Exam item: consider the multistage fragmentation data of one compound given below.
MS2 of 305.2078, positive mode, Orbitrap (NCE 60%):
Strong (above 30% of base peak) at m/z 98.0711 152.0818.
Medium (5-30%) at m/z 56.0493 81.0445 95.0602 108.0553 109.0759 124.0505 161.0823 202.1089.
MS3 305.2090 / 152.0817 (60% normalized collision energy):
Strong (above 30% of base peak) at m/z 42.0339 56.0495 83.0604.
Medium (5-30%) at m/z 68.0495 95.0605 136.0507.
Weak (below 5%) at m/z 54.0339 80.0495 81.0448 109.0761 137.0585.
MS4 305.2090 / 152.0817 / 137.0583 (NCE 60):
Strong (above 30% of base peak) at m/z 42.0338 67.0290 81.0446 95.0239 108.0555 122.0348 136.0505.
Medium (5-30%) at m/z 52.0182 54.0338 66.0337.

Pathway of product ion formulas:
C15H25N6O+, minus C8H15N3 gives C7H10N3O+, minus CH3 gives C6H7N3O+
- Precursor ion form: [M+H]+
- What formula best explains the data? C15H24N6O
- Write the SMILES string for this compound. CCC(C)n1nc(NC(=O)Nc2c(C)nn(C)c2C)cc1C
